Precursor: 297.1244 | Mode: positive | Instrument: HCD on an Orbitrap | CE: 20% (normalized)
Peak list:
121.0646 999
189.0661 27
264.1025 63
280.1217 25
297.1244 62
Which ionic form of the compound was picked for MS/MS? [M+H]+
Exact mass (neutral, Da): 296.1161
Deduce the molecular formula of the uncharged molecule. C17H16N2O3
What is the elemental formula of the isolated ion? C17H17N2O3+
Determine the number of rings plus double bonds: 11
What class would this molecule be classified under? Indoles and derivatives / Indolecarboxylic acids and derivatives
2D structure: COc1ccc(Cn2ccc3ccc(C(=O)NO)cc32)cc1
